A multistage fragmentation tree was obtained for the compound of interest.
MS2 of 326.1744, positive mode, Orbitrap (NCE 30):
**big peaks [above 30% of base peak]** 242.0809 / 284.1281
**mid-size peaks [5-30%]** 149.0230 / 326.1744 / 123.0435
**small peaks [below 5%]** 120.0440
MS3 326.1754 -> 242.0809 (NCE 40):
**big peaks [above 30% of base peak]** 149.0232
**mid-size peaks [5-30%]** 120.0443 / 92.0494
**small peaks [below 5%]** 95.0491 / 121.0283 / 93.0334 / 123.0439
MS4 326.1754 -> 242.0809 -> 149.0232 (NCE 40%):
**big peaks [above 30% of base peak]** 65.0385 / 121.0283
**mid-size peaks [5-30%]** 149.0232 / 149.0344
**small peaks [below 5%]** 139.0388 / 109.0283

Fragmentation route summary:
C20H24NO3+ -(C6H12)-> C14H12NO3+ -(C6H7N)-> C8H5O3+
Question: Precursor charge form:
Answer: [M+H]+
Question: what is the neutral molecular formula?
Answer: C20H23NO3
Question: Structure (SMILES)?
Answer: CC(C)c1cccc(C(C)C)c1NC(=O)c1ccc2c(c1)OCO2
